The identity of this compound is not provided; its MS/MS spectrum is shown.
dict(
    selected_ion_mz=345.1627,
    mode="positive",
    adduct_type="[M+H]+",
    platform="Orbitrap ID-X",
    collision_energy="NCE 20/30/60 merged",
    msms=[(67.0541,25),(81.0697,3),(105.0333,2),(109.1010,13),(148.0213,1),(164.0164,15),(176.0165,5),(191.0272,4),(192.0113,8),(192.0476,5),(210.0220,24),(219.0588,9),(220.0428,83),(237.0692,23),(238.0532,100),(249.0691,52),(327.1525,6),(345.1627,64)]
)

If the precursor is [M+H]+, then M = 345.1627 - 1.0073 = 344.1554 Da.
Formula: C19H24N2O2S, -1.2 ppm, RDBE 9 (one of 30 candidates at 5 ppm).
Working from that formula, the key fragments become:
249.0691 C12H13N2O2S+, loss of C7H12
237.0692 C11H13N2O2S+, loss of C8H12
220.0428 C11H10NO2S+, loss of C8H15N
219.0588 C11H11N2OS+, loss of C8H14O
164.0164 C8H6NOS+, loss of C11H19NO
109.1010 C8H13+, loss of C11H12N2O2S
67.0541 C5H7+, loss of C14H18N2O2S
Bond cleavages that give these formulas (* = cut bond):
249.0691 *CNC(=O)c1c(C)sc2ccn(CC)c(=O)c12
237.0692 *NC(=O)c1c(C)sc2ccn(CC)c(=O)c12
220.0428 *C(=O)c1c(C)sc2ccn(CC)c(=O)c12
164.0164 *c1c(C)sc2ccn(*)c(=O)c12
What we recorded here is N-[2-(CYCLOHEX-1-EN-1-YL)ETHYL]-5-ETHYL-2-METHYL-4-OXO-4H,5H-THIENO[3,2-C]PYRIDINE-3-CARBOXAMIDE, with formula C19H24N2O2S and SMILES CCn1ccc2sc(C)c(C(=O)NCCC3=CCCCC3)c2c1=O.
